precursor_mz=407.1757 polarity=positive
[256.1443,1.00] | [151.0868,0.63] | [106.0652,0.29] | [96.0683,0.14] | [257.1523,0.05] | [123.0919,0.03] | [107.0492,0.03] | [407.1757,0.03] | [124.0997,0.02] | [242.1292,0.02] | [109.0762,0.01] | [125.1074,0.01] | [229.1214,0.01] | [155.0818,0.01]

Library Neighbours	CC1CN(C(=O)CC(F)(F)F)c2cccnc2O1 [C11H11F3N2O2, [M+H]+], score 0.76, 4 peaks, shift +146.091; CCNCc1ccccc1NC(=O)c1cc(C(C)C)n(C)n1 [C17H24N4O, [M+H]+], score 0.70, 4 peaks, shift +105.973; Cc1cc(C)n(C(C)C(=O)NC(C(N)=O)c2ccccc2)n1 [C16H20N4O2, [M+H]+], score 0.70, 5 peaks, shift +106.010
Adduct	[M+H]+
Candidate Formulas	C20H22N8S (-1.0 ppm), C13H25F3N4O7 (+2.2 ppm), C19H26N4O4S (+2.3 ppm), C22H23ClN6 (+2.8 ppm), C11H22F4N8O4 (-3.9 ppm); 73 CHNOPSFCl formulas within 5 ppm
Formula	C19H26N4O4S
Groups	amide, sulfonamide, benzene ring, morpholine, pyrazole
Smiles	CCCc1cc(C(=O)Nc2ccc(CS(=O)(=O)N3CCOCC3)cc2)n(C)n1
Name	1-methyl-N-{4-[(4-morpholinylsulfonyl)methyl]phenyl}-3-propyl-1H-pyrazole-5-carboxamide
Instrument	Orbitrap ID-X
Collision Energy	merged NCE 20/30/60
